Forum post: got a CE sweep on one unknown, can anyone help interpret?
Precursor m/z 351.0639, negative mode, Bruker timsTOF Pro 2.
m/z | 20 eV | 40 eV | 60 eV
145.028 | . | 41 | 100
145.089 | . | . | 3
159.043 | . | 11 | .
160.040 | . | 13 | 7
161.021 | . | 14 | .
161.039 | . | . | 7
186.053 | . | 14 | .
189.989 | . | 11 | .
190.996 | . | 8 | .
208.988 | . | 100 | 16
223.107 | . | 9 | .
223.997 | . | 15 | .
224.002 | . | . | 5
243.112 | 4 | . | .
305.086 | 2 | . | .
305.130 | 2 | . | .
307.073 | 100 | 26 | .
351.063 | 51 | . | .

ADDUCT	[M-H]-
FRAGMENTS	307.073 C12H14F3N2O2S-
FORMULA	C13H15F3N2O4S
SMILES	O=C(O)CN1CCN(S(=O)(=O)c2cccc(C(F)(F)F)c2)CC1
NAME	2-{4-[3-(trifluoromethyl)benzenesulfonyl]piperazin-1-yl}acetic acid
